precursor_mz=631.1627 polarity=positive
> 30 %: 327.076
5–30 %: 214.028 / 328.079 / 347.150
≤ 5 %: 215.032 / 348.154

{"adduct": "[2M+Na]+", "formula": "C15H13FN2O4", "instrument": "Bruker timsTOF Pro 2", "collision_energy": "stepped 20/40/60 eV", "ccs": "236.0"}
